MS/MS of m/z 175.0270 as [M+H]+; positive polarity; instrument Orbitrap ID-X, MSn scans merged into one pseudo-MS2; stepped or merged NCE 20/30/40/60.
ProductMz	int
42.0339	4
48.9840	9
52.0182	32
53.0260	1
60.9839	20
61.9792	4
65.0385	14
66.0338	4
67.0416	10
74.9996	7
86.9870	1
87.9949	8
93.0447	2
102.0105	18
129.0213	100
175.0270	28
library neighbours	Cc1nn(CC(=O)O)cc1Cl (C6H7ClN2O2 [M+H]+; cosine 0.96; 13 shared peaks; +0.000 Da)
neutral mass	174.0196
formula	C6H7ClN2O2
fragments	129.0213 C5H6ClN2+, 66.0338 C4H4N+
smiles	Cc1c(Cl)cnn1CC(=O)O
